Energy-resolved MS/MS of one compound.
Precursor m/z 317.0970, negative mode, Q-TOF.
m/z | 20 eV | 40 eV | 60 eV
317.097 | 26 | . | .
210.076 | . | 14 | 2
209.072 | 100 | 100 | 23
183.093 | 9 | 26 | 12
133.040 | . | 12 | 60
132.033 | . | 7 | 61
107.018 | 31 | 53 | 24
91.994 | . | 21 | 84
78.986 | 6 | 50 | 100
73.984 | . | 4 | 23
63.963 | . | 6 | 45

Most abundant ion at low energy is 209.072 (C13H9N2O-); at high energy it is 78.986 (CH3O2S-).
Which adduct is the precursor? [M-H]-
Write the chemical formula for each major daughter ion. 209.072 C13H9N2O-; 183.093 C12H11N2-; 133.040 C7H5N2O-; 132.033 C7H4N2O-; 107.018 C3H7O2S-; 91.994 C2H4O2S-; 78.986 CH3O2S-; 73.984 C2H2OS-
Give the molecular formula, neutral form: C16H18N2O3S
Structure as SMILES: c1ccccc1Nc1ccccc1NC(=O)C(C)S(C)(=O)=O
